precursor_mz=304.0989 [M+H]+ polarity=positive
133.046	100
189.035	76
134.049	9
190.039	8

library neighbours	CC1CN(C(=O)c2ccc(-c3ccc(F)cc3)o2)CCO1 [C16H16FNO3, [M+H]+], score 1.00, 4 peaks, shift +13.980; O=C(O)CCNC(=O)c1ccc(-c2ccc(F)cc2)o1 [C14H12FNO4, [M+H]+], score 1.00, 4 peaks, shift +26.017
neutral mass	303.0907
formula	C16H14FNO4
fragments	189.035 C11H6FO2+, 133.046 C9H6F+
smiles	c1cc(-c2ccc(F)cc2)oc1C(=O)NC(C(=O)O)C1CC1
name	2-cyclopropyl-2-{[5-(4-fluorophenyl)furan-2-yl]formamido}acetic acid
instrument	Bruker timsTOF Pro 2
collision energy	40 eV
ccs	170.0
